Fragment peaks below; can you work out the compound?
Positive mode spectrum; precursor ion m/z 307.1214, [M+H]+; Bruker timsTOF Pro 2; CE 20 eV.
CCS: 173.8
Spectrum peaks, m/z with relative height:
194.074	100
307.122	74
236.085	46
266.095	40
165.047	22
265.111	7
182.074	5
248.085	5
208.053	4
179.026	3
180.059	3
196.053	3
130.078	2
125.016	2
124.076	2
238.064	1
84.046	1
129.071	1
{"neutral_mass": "306.1135", "precursor_ion": "C16H20ClN2O2+", "fragments": "236.085 C13H15ClNO+, 194.074 C11H13ClN+, 165.047 C10H10Cl+", "formula": "C16H19ClN2O2", "rdbe": "8", "groups": "amide; benzene ring; pyrrolidine; aryl chloride", "smiles": "CC(=O)N1CC(C(=O)N2CCCC2c2ccccc2Cl)C1", "name": "1-{3-[2-(2-chlorophenyl)pyrrolidine-1-carbonyl]azetidin-1-yl}ethan-1-one"}
